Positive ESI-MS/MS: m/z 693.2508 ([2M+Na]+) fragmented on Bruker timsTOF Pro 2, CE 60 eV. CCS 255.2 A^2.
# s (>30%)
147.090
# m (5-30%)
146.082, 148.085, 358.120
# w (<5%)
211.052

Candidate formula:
C16H21N3O3S
Inferred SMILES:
C(C(C)C)n1cnc(S(=O)(=O)N2CCOc3cc(C)ccc32)c1
Name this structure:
7-methyl-4-{[1-(2-methylpropyl)-1H-imidazol-4-yl]sulfonyl}-3,4-dihydro-2H-1,4-benzoxazine
